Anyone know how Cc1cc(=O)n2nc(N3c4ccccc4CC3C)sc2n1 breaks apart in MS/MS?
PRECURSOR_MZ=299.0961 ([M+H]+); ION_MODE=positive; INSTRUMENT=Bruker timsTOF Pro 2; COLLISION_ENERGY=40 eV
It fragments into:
117.0575 999 C8H7N+
132.0811 990 C9H10N+
91.0543 839 C7H7+
158.0839 501
143.0621 499
157.0763 347
299.0967 336 C15H15N4OS+
130.0654 261 C9H8N+
142.0196 154
142.0653 129
84.0449 129
126.0015 112
